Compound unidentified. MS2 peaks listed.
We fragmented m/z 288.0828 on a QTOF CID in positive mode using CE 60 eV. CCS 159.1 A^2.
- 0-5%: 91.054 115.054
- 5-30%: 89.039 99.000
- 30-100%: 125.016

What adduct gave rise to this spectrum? [M+H]+
Monoisotopic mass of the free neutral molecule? 287.0747
State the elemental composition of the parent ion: C13H19ClNO2S+
Top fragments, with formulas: 125.016 C7H6Cl+, 89.039 C7H5+
Fragment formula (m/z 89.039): C7H5+
To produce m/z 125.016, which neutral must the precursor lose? C6H13NO2S
What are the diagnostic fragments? 125.016 = chlorobenzyl
Assigned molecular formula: C13H18ClNO2S
Anyone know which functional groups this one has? tertiary amine, benzene ring, aryl chloride
Annotation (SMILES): O=S1(=O)CCN(CCCc2ccc(Cl)cc2)CC1
Library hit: 4-[3-(4-chlorophenyl)propyl]-1lambda6-thiomorpholine-1,1-dione
